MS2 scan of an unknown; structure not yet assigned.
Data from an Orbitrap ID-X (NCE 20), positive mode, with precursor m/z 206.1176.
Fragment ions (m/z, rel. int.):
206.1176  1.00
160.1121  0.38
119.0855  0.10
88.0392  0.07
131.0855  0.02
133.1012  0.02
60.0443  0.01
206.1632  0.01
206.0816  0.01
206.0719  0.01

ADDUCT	[M+H]+
PRECURSOR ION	C12H16NO2+
FRAGMENTS	160.1121 C11H14N+, 119.0855 C9H11+, 88.0392 C3H6NO2+
NEUTRAL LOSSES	CH2O2 (formic acid (or H2O + CO)) to 160.1121
FORMULA	C12H15NO2
SMILES	Cc1cccc2c1CCN(CC(=O)O)C2
